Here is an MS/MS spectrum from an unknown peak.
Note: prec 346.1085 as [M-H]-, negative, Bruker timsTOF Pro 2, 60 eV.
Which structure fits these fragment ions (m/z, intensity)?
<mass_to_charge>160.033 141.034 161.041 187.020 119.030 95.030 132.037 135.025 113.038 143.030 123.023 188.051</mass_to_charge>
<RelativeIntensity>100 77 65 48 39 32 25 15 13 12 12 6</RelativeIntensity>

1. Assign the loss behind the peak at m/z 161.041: C8H11NO4
2. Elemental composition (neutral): C18H18FNO5
3. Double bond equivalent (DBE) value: 10
4. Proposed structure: O=C(NC(C(=O)O)C1CCCOC1)c1ccc(-c2ccc(F)cc2)o1
